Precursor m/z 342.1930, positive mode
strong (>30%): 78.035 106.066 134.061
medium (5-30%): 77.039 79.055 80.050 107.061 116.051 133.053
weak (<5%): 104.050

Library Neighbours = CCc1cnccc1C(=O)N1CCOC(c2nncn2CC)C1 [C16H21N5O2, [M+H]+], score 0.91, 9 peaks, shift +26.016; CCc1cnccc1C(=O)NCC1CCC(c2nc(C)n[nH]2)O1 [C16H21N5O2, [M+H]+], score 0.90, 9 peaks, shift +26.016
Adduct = [M+H]+
Formula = C18H23N5O2
Fragments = 134.061 C8H8NO+, 116.051 C8H6N+, 107.061 C6H7N2+, 106.066 C7H8N+, 80.050 C5H6N+, 78.035 C5H4N+, 77.039 C6H5+
Smiles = CCc1cnccc1C(=O)N1CCC(c2cc(O)nc(N(C)C)n2)C1
Instrument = Bruker timsTOF Pro 2
Collision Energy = 60 eV
Ccs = 179.5
